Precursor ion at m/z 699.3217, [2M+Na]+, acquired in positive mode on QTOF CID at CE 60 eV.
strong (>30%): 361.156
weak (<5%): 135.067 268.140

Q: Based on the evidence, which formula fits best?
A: C17H26N2O3S
